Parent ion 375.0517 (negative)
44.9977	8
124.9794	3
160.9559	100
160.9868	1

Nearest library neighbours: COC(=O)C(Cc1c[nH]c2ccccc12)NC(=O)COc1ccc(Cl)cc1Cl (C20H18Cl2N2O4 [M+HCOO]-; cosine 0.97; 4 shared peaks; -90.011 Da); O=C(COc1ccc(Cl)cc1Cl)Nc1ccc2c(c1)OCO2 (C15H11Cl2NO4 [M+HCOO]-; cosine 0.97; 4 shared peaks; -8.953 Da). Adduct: [M+HCOO]-. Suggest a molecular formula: C14H16Cl2N2O3. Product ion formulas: 160.9559 C6H3Cl2O-; 124.9794 C6H2ClO-. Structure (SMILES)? O=C1CCCC(C(=O)NCCOc2cccc(Cl)c2Cl)N1. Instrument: Orbitrap ID-X. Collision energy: NCE 60.
